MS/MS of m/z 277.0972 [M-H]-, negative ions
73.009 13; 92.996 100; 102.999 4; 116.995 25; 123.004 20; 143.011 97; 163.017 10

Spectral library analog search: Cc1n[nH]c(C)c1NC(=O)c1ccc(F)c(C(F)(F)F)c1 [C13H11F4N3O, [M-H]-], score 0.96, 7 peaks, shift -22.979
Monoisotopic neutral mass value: 278.1042
What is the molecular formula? C12H14F4N2O
Write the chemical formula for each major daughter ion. 143.011 C7H2F3-; 123.004 C7HF2-; 73.009 C6H-
Which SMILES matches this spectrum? CC(CN)N(C)C(=O)c1cc(F)cc(C(F)(F)F)c1
Chemical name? N-(1-aminopropan-2-yl)-3-fluoro-N-methyl-5-(trifluoromethyl)benzamide
Instrument: Bruker timsTOF Pro 2
CE: 60 eV
Collision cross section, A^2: 157.7
